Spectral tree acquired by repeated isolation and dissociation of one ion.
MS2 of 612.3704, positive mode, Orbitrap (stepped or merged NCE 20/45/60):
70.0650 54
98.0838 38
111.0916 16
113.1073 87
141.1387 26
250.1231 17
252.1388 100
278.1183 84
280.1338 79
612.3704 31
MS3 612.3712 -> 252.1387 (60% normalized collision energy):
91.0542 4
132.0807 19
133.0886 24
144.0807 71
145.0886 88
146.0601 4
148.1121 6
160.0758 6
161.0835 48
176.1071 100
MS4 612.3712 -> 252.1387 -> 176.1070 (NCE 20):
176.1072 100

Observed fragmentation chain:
C37H47FN5O2+ -(C20H29FN4O)-> C17H18NO+ -(C6H4)-> C11H14NO+
Determine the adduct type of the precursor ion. [M+H]+. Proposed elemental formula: C37H46FN5O2. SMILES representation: Cc1c(C)n(CCCN2CCN(C)CC2)c2ccc(Oc3cccc(C(=O)N4CCN(CCc5ccc(F)cc5)CC4)c3)cc12.
